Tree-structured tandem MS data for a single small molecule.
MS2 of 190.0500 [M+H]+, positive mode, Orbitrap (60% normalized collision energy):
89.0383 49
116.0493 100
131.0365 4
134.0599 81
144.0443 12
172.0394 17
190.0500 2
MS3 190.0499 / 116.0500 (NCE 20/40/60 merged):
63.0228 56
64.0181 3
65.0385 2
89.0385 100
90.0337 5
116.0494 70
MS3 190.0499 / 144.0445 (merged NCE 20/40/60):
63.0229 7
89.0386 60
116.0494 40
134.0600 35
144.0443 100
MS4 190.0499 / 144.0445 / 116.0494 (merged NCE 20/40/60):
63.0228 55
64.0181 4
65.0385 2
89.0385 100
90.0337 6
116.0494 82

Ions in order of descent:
C10H8NO3+, minus C2H2O3 gives C8H6N+
C10H8NO3+, minus CH2O2 gives C9H6NO+, minus CO gives C8H6N+
Formula	C10H7NO3
Smiles	C(=O)(O)c1ccc2cccnc2c1O
Name	8-hydroxyquinoline-7-carboxylic acid
